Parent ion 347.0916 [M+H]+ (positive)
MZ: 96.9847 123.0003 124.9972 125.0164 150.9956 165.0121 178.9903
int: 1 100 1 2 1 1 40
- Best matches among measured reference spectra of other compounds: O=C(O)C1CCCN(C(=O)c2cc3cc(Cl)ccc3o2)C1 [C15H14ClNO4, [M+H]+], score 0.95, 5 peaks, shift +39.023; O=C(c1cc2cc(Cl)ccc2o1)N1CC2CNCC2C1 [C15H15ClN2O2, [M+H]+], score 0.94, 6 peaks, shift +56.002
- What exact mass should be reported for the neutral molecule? 346.0833
- Candidate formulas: C9H21Cl2N6O2P (+0.7 ppm), C16H15ClN4O3 (+3.0 ppm), C15H23O3PS2 (+4.9 ppm); 111 CHNOPSFCl formulas within 10 ppm
- Neutral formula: C16H15ClN4O3
- What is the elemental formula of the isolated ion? C16H16ClN4O3+
- What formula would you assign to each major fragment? 178.9903 C9H4ClO2+; 123.0003 C7H4Cl+
- Can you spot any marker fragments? 125.0164 = chlorobenzyl
- Write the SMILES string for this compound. O=C(c1cc2cc(Cl)ccc2o1)N1CCC(O)(Cn2ccnn2)C1
- Instrument: Bruker timsTOF Pro 2
- Which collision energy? 60 eV
